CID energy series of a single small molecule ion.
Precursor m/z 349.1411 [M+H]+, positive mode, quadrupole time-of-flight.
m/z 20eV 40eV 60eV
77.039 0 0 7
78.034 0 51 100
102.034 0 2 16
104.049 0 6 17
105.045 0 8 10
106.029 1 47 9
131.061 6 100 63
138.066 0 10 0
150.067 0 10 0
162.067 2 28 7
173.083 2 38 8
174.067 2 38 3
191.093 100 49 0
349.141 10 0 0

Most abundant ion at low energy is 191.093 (C9H11N4O+); at high energy it is 78.034 (C5H4N+).
1. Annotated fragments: 191.093 C9H11N4O+; 174.067 C9H8N3O+; 173.083 C9H9N4+; 162.067 C8H8N3O+; 131.061 C8H7N2+; 104.049 C7H6N+; 102.034 C7H4N+; 78.034 C5H4N+
2. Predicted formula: C18H16N6O2
3. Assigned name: 2-[(4-cyanophenyl)amino]-N-{2-[5-(pyridin-2-yl)-1,2,4-oxadiazol-3-yl]ethyl}acetamide
4. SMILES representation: N#Cc1ccc(NCC(=O)NCCc2noc(-c3ccccn3)n2)cc1
